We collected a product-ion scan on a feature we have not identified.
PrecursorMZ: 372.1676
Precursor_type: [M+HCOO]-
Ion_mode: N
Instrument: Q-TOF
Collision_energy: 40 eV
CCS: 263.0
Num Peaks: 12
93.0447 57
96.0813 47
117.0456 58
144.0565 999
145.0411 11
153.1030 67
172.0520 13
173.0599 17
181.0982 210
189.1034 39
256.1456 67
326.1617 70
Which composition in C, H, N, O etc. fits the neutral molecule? C17H21N5O2. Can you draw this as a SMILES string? CCC1(CC)CNC(=O)C1NC(=O)c1cnn(-c2cccnc2)c1.
